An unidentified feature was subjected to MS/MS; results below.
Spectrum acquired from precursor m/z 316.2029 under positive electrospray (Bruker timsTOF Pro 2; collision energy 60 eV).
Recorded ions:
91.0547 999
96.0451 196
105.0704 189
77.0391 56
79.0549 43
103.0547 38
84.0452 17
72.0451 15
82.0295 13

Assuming [M+H]+, subtracting the adduct gives 316.2029 - 1.0073 = 315.1956 Da for the neutral.
With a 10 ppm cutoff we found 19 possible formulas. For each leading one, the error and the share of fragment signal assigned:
C15H26FN3O3 -0.6 ppm, 98%
C18H25N3O2 +3.0 ppm, 100%
C11H22FN9O +7.9 ppm, 100%
The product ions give C18H25N3O2 and C11H22FN9O the same support; formula: C18H25N3O2 (+3.0 ppm, RDBE 8).
Annotated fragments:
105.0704 C8H9+, loss of C10H17N3O2
103.0547 C8H7+, loss of C10H19N3O2
96.0451 C5H6NO+, loss of C13H20N2O
91.0547 C7H7+, loss of C11H19N3O2; benzyl/tropylium
79.0549 C6H7+, loss of C12H19N3O2
77.0391 C6H5+, loss of C12H21N3O2; phenyl
These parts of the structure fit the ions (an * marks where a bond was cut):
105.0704 *C(*)Cc1ccccc1
103.0547 *C(*)Cc1ccccc1
96.0451 *Cc1cc(C)no1
91.0547 *Cc1ccccc1
We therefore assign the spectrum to Cc1cc(CNC(=O)NCC(Cc2ccccc2)C(C)C)on1, a compound of formula C18H25N3O2.
